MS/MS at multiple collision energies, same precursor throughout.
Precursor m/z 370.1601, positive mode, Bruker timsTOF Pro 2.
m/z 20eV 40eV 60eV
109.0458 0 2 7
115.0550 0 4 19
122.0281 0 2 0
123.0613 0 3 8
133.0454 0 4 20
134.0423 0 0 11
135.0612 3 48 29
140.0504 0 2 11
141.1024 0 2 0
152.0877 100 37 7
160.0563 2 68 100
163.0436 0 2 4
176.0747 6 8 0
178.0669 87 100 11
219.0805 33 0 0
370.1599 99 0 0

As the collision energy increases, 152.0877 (C9H11FN+) gives way to 160.0563 (C10H7FN+) as the dominant ion.
{"adduct": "[M+H]+", "fragments": "178.0669 C10H9FNO+; 160.0563 C10H7FN+; 152.0877 C9H11FN+; 135.0612 C9H8F+; 133.0454 C9H6F+", "formula": "C17H24FN3O3S", "smiles": "CS(=O)(=O)N1CCC(CNC(=O)N2CCc3cc(F)ccc3C2)CC1"}
